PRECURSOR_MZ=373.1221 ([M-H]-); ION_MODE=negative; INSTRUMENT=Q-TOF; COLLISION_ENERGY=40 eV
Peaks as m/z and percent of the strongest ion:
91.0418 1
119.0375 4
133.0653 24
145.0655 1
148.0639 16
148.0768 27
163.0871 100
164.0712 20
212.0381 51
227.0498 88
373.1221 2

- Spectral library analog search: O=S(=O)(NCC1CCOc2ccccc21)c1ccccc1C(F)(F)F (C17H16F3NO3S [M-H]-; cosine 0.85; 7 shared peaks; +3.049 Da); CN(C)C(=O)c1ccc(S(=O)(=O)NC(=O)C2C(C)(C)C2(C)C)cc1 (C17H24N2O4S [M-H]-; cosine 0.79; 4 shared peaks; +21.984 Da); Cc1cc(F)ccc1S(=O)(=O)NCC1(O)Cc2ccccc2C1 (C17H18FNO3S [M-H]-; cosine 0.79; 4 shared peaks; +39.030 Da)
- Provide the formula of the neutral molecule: C19H22N2O4S
- Loss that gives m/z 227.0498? C10H10O
- Structure, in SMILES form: CN(C)C(=O)c1ccc(S(=O)(=O)NCC2CCOc3ccccc32)cc1
- Identity: 4-{[(3,4-dihydro-2H-1-benzopyran-4-yl)methyl]sulfamoyl}-N,N-dimethylbenzamide
